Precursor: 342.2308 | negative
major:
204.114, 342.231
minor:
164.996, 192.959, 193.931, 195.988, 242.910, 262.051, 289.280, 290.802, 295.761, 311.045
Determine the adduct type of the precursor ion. [M-H]-
Neutral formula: C19H29N5O
Compute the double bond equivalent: 8
Can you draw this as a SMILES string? Cc1nn(C(C)(C)C)cc1C(=O)Nc1cc(CC2CCCCC2)n[nH]1
Name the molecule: 1-tert-butyl-N-[3-(cyclohexylmethyl)-1H-pyrazol-5-yl]-3-methyl-1H-pyrazole-4-carboxamide
Instrument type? Bruker timsTOF Pro 2
Energy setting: 40 eV
Collision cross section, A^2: 211.9
